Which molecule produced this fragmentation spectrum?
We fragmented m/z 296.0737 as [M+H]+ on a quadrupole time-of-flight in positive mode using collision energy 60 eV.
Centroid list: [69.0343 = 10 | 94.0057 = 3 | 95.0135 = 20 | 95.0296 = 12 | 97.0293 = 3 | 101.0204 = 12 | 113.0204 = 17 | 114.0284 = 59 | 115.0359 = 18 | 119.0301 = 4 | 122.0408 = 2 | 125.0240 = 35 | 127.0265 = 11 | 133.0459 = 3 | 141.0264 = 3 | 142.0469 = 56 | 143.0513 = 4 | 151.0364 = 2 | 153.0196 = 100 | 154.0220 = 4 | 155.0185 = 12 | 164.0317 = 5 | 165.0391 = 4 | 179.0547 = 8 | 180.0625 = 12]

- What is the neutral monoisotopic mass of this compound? 295.0656
- Formula, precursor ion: C14H12F2NO4+
- Molecular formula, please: C14H11F2NO4
- In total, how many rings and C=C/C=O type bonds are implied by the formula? 9
- Structural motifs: ester; amide; methoxy; benzene ring; furan; aryl fluoride
- Write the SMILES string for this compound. C(=O)(OC)c1ccc(C(=O)N(C)c2ccc(F)c(F)c2)o1
- Name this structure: methyl 5-[(3,4-difluorophenyl)(methyl)carbamoyl]furan-2-carboxylate
